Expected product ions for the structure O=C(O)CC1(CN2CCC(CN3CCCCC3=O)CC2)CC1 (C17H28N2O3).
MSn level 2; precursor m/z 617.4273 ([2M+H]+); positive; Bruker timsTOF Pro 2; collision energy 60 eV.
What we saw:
strong (>30%): 309.215
medium (5-30%): 98.096 197.165 291.206
